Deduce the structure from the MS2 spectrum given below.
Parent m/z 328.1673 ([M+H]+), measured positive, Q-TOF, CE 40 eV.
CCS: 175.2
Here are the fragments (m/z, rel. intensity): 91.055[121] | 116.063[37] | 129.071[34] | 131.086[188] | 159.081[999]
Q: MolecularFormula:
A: C18H21N3O3
Q: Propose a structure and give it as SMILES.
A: Cc1noc(C2CC(O)CN2C(=O)c2ccc3c(c2)CCCC3)n1
Q: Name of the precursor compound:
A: (3S,5R)-5-(3-methyl-1,2,4-oxadiazol-5-yl)-1-(5,6,7,8-tetrahydronaphthalene-2-carbonyl)pyrrolidin-3-ol
